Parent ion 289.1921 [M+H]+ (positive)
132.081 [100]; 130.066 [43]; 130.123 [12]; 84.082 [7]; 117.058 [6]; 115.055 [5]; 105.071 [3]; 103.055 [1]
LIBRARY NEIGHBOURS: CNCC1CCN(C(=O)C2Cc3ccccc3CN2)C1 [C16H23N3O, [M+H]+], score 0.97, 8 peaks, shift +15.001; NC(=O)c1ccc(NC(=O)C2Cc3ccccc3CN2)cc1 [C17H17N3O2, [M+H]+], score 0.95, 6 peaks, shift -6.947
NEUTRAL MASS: 288.1838
FORMULA: C17H24N2O2
FRAGMENTS: 132.081 C9H10N+, 130.123 C7H16NO+, 130.066 C9H8N+, 117.058 C8H7N+, 115.055 C9H7+, 84.082 C5H10N+
SMILES: CCOCC1CCN(C(=O)C2Cc3ccccc3CN2)C1
INSTRUMENT: Bruker timsTOF Pro 2
COLLISION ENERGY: 40 eV
